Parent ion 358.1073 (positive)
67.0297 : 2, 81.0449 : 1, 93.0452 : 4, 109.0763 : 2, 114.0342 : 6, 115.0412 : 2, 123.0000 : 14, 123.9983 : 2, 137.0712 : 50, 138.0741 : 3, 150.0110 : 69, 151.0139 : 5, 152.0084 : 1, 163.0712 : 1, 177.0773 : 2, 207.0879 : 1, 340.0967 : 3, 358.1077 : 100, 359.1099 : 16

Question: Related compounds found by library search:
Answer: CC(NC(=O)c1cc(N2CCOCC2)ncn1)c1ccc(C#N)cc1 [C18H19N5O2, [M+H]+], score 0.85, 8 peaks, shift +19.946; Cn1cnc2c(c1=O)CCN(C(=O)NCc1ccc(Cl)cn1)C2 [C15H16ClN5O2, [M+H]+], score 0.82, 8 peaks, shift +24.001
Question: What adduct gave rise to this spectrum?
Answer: [M+H]+
Question: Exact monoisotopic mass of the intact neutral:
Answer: 357.0993
Question: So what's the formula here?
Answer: C17H16ClN5O2
Question: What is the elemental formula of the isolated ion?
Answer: C17H17ClN5O2+
Question: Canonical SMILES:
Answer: N#Cc1ccc(CNC(=O)c2cc(N3CCOCC3)ncn2)cc1Cl
Question: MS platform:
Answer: Bruker timsTOF Pro 2
Question: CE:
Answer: stepped 20/40/60 eV
Question: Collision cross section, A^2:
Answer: 194.0
